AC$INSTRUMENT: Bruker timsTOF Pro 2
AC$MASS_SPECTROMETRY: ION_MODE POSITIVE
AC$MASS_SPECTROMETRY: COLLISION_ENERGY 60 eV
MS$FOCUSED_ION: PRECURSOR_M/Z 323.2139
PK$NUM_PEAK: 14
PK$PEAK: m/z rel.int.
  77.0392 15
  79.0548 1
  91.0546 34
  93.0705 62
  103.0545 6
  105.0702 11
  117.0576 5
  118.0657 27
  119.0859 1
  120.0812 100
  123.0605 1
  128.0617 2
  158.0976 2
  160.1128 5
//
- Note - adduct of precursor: [M+H]+
- Mass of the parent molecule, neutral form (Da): 322.2057
- Candidate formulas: C18H27FN2O2 (+3.0 ppm), C18H30N2OS (-3.9 ppm), C17H35ClOS (-9.6 ppm); 18 CHNOPSFCl formulas within 10 ppm
- Write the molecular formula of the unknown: C18H27FN2O2
- Annotated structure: CC1CN(Cc2ccccc2CNC(=O)C(C)(C)F)CC(C)O1
